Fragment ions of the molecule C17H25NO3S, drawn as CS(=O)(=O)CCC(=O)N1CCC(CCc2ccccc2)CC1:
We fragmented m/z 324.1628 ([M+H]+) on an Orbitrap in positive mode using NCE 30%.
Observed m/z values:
55.018	6
73.028	10
135.011	4
190.159	100
244.170	97
324.163	16
